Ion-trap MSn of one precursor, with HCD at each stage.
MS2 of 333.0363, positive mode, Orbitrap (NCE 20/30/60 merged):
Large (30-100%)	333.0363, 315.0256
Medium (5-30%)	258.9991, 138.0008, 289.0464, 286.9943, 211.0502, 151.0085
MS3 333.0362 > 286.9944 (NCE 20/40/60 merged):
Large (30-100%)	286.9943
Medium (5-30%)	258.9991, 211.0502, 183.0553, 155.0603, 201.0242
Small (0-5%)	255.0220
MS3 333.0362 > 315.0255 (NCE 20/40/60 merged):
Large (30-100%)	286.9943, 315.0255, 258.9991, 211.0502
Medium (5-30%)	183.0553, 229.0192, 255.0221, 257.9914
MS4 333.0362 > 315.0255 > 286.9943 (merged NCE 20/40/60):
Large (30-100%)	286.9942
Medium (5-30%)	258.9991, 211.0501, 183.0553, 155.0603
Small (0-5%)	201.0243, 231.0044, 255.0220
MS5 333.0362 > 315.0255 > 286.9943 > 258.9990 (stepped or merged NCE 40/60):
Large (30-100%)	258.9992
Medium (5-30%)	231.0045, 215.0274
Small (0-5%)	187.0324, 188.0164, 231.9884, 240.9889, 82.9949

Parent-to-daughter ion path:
C15H13N2O3S2+ -(C2H6O)-> C13H7N2O2S2+
C15H13N2O3S2+ -(H2O)-> C15H11N2O2S2+ -(C2H4)-> C13H7N2O2S2+ -(CO)-> C12H7N2OS2+
Which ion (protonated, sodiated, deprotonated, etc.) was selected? [M+H]+
Which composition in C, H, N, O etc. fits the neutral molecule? C15H12N2O3S2
SMILES: CCOc1ccc2nc(Sc3ncccc3C(=O)O)sc2c1
